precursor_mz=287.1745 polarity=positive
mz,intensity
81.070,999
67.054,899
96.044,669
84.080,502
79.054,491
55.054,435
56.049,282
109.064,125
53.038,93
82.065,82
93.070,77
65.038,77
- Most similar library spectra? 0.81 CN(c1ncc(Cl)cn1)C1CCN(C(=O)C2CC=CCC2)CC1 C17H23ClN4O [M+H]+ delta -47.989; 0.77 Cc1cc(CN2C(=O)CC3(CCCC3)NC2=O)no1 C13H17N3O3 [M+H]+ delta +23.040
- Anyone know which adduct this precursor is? [M+H-H2O]+
- Candidate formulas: C12H24F4N2O2 (+1.3 ppm), C10H21FN8O2 (+2.1 ppm), C17H24N2O3 (-3.0 ppm); 7 CHNOPSFCl formulas within 5 ppm
- Determine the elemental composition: C17H24N2O3
- What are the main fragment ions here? 96.044 C5H6NO+; 84.080 C5H10N+; 81.070 C6H9+; 79.054 C6H7+; 67.054 C5H7+
- What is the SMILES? CC(O)(CC(=O)N1CCC(Oc2ccccn2)CC1)C1CC1
- Instrument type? Orbitrap ID-X
- CE: 60% (normalized)
